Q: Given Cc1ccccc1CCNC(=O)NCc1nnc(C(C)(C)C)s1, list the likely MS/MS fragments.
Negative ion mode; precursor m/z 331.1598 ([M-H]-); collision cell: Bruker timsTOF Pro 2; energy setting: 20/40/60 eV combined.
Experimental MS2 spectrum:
331.161 100 C17H23N4OS-
213.082 90 C8H13N4OS-
116.053 28
143.064 9 C6H11N2S-
87.002 8 C2H3N2S-
189.104 4 C11H13N2O-
CCS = 182.7
